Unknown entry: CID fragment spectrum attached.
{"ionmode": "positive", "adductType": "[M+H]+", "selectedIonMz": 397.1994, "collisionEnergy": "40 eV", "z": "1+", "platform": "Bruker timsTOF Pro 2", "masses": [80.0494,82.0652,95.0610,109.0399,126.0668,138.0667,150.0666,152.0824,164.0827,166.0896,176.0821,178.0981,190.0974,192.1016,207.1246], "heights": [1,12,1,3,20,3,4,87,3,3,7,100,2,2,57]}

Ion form [M+H]+; neutral M computed as 397.1994 - 1.0073 = 396.1921.
Of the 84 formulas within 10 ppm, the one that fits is C20H24N6O3 (+2.9 ppm, RDBE 12).
Peak-by-peak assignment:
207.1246 C10H15N4O+, loss of C10H10N2O2
178.0981 C9H12N3O+, loss of C11H13N3O2
176.0821 C9H10N3O+, loss of C11H15N3O2
152.0824 C7H10N3O+, loss of C13H15N3O2
150.0666 C7H8N3O+, loss of C13H17N3O2
126.0668 C5H8N3O+, loss of C15H17N3O2
82.0652 C5H8N+, loss of C15H17N5O3
Bond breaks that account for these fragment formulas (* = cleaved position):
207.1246 *CN1CCN(c2nccc(OC)n2)CC1
178.0981 *CCN(CC*)c1nccc(OC)n1
176.0821 *CCN(CC*)c1nccc(OC)n1
126.0668 *N(*)c1nccc(OC)n1
It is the C20H24N6O3 compound drawn as C(C)Oc1ccc(-c2noc(CN3CCN(c4nccc(OC)n4)CC3)n2)cc1.
